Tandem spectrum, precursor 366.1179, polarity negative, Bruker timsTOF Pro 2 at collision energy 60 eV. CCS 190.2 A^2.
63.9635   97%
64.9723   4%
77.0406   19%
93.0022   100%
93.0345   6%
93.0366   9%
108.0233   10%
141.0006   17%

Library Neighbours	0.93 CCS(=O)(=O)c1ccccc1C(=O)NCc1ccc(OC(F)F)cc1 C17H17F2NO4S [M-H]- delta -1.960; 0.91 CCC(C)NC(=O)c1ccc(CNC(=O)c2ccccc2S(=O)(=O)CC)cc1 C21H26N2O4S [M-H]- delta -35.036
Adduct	[M-H]-
Formula	C21H21NO3S
Fragments	141.0006 C6H5O2S-, 93.0022 C2H5O2S-, 77.0406 C6H5-, 64.9723 HO2S-, 63.9635 O2S-
Smiles	CCS(=O)(=O)c1ccccc1C(=O)NC(C)c1ccc2ccccc2c1
